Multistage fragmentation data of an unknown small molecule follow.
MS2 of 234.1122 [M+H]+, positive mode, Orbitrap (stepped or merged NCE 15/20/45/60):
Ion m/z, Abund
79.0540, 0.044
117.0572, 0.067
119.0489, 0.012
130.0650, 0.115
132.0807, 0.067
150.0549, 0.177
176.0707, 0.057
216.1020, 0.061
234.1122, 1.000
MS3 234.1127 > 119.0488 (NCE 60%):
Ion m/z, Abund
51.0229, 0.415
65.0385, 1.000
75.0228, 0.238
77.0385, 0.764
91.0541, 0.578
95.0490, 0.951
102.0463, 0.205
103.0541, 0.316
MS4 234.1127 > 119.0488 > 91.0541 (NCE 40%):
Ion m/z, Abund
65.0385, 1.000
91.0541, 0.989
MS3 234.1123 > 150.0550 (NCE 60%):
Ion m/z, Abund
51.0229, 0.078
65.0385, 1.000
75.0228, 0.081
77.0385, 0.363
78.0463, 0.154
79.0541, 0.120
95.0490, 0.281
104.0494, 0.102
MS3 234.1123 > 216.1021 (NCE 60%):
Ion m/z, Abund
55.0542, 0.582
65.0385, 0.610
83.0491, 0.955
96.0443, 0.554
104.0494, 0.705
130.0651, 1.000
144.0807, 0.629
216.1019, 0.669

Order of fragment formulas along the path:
C13H16NO3+ -(C5H8O)-> C8H8NO2+
C13H16NO3+ -(H2O)-> C13H14NO2+
1. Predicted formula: C13H15NO3
2. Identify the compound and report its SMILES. O=C(O)c1ccc(N2CC3CCC(C2)O3)cc1
